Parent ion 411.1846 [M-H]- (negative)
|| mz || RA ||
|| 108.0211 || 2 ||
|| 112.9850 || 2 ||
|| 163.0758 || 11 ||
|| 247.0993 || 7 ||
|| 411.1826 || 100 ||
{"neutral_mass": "412.1918", "formula": "C24H29ClN2O2", "fragments": "163.0758 C10H11O2-", "groups": "secondary amine, benzene ring, indole, aryl chloride", "smiles": "[nH]1cc(CC(C)(C)NCCOc2ccccc2OCC2CC2)c2cc(Cl)ccc12", "instrument": "Orbitrap ID-X", "collision_energy": "20% (normalized)"}
